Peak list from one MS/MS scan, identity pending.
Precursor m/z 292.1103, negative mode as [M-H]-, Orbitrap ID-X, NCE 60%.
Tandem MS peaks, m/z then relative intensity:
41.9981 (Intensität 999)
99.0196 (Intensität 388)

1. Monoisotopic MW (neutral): 293.1176
2. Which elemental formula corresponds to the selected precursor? C14H15FN3O3-
3. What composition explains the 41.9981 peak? CNO-
4. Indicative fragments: 41.9981 = cyanate
5. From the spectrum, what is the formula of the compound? C14H16FN3O3
6. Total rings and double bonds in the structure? 8
7. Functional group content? alcohol, urea, benzene ring, aryl fluoride
8. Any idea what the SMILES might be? Cc1nocc1NC(=O)NCC(C)(O)c1ccc(F)cc1
